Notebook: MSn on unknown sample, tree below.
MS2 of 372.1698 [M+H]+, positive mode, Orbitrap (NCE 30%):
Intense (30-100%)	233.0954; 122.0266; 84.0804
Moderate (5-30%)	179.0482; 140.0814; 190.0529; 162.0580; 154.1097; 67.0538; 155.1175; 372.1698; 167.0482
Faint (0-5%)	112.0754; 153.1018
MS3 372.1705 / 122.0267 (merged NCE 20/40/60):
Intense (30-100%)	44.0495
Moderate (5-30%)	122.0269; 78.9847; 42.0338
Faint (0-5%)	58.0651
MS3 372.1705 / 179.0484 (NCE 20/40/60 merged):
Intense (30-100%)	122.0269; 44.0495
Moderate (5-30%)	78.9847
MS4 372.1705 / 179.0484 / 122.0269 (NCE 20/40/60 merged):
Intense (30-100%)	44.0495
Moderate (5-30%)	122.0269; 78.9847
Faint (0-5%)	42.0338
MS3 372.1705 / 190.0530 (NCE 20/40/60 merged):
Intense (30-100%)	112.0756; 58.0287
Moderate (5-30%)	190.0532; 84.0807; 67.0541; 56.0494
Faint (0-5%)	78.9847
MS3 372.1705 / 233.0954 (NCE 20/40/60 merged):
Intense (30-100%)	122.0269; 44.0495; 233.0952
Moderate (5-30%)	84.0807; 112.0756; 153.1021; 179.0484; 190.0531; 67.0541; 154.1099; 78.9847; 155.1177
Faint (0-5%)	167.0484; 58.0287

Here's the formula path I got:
C15H26N5O4S+, minus C12H18N4O2 gives C3H8NO2S+
C15H26N5O4S+, minus C10H15N3O gives C5H11N2O3S+, minus C2H3NO gives C3H8NO2S+
C15H26N5O4S+, minus C8H14N4O gives C7H12NO3S+
C15H26N5O4S+, minus C6H9N3O gives C9H17N2O3S+
1. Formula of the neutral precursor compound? C15H25N5O4S
2. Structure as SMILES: CN(C)c1nccnc1OC1CCCN(C(=O)CN(C)S(C)(=O)=O)C1
